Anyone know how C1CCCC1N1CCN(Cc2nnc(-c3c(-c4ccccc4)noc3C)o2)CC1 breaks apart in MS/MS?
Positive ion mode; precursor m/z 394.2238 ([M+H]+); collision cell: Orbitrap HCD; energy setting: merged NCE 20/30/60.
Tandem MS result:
strong (>30%): 167.154
medium (5-30%): 56.049 70.065 99.091 124.112 394.224
weak (<5%): 58.065 98.084 110.096
